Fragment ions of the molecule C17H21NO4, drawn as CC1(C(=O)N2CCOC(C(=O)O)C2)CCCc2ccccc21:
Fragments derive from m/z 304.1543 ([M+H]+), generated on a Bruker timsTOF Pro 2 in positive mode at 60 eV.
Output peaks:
**big peaks, >30%** 91.055,105.071,115.055,117.071,130.078,145.102
**mid-size peaks, 5-30%** 116.062,129.070
